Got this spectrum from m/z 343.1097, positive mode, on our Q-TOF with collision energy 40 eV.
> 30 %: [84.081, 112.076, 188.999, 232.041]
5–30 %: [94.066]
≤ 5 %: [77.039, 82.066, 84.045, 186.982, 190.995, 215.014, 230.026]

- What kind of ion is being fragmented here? [M+H]+
- From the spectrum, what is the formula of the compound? C15H20Cl2N4O
- Resolved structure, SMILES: C1CN(C(=O)C2CCNCC2)CCN1c1ncc(Cl)cc1Cl
- Which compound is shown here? 1-(3,5-dichloropyridin-2-yl)-4-(piperidine-4-carbonyl)piperazine
